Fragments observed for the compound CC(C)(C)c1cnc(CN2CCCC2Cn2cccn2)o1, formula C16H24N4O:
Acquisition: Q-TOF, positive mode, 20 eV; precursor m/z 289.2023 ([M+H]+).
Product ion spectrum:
84.081 = 4%, 96.081 = 10%, 138.092 = 7%, 164.119 = 36%, 221.166 = 79%, 289.203 = 100%
Ion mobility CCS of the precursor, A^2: 171.6
